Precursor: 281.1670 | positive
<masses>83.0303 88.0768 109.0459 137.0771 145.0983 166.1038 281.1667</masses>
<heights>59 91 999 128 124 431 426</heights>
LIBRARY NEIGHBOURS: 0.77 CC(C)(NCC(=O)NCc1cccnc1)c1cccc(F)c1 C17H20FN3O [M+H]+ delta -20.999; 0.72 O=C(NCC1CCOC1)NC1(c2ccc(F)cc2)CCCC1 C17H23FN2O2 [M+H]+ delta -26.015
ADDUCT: [M+H]+
CANDIDATE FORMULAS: C15H21FN2O2 (+3.6 ppm), C15H24N2OS (-4.3 ppm), C8H18F2N8O (+9.1 ppm); 13 CHNOPSFCl formulas within 10 ppm
FORMULA: C15H21FN2O2
SMILES: CC(Cc1ccccc1F)NCC(=O)N1CCOCC1
INSTRUMENT: Bruker timsTOF Pro 2
COLLISION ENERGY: stepped 20/40/60 eV
